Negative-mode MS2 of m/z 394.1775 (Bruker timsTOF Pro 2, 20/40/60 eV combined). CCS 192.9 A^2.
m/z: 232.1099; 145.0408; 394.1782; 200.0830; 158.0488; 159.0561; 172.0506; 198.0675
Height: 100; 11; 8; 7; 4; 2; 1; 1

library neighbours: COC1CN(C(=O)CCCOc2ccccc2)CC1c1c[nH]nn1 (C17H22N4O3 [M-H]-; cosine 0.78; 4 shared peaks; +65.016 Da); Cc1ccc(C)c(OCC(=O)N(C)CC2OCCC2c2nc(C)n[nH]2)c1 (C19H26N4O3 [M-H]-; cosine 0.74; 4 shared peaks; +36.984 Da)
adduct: [M-H]-
candidate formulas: C12H29ClF3N7S (+0.5 ppm), C22H25N3O4 (+0.7 ppm), C20H27F2N3OS (+1.2 ppm), C23H21N7 (-2.7 ppm), C18H27FN5O2P (-9.8 ppm); 82 CHNOPSFCl formulas within 10 ppm
formula: C22H25N3O4
smiles: COCCN(Cc1nc2ccccc2c(=O)[nH]1)C(=O)Cc1cc(C)ccc1OC
name: 2-(2-methoxy-5-methylphenyl)-N-(2-methoxyethyl)-N-[(4-oxo-3,4-dihydroquinazolin-2-yl)methyl]acetamide
